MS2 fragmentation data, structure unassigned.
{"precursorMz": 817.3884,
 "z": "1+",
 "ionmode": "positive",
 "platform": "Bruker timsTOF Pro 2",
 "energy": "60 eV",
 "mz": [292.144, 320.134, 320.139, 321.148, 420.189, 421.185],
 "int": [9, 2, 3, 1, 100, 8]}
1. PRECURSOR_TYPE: [2M+Na]+
2. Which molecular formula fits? C22H27N3O4
3. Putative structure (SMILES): C1CCC2(c3nc(Cc4ccccc4)no3)CN(C(=O)C3(O)CCOCC3)CC12
